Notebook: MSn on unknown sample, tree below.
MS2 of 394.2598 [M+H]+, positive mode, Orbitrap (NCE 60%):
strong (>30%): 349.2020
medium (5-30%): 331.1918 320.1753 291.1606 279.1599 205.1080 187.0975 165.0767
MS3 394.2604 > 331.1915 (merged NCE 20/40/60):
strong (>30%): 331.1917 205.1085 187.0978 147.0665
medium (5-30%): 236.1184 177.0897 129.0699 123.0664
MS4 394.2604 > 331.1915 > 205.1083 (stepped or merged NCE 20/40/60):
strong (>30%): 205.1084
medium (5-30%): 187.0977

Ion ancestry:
C23H32N5O+ -(C2H9NO)-> C21H23N4+
1. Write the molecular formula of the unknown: C23H31N5O
2. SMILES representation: CN(C)CC1CC(O)CN1c1cc(N2CCC(=Cc3ccccc3)CC2)ncn1
